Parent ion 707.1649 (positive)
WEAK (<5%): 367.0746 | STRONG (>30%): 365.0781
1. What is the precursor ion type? [2M+Na]+
2. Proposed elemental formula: C17H15ClN4O2
3. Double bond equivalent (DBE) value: 12
4. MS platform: Bruker timsTOF Pro 2
5. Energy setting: 20/40/60 eV combined
6. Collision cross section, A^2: 262.6
